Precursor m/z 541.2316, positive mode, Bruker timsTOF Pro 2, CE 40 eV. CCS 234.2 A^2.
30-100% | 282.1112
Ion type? [2M+Na]+. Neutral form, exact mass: 259.1208. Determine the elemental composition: C15H17NO3. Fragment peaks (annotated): 282.1112 C15H17NNaO3+.
